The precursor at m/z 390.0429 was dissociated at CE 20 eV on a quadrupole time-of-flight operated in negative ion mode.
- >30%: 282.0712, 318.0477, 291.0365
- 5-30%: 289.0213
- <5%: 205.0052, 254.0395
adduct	[M-H]-
candidate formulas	C16H14ClN5O3S (-1.1 ppm), C24H10ClN3O (-2.7 ppm), C14H18NO8PS (+2.8 ppm), C8H14F5N3O7S (+7.5 ppm); 193 CHNOPSFCl formulas within 10 ppm
formula	C16H14ClN5O3S
groups	carboxylic acid; thiophene; pyrimidine
smiles	O=C(O)Cn1cc(C=C(Cl)c2nc3sc4c(c3c(=O)[nH]2)CCCC4)nn1
